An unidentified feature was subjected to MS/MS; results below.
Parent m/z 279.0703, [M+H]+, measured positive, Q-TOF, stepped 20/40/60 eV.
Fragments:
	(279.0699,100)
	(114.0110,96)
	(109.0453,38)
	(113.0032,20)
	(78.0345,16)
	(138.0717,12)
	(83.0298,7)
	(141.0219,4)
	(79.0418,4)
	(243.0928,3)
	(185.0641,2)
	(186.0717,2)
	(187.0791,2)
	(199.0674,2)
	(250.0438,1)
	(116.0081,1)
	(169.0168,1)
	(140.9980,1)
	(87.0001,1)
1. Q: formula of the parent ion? C14H13ClFN2O+
2. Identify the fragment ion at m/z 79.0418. C5H5N+
3. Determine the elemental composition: C14H12ClFN2O
4. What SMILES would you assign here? CN(Cc1cccc(F)c1)C(=O)c1ccncc1Cl
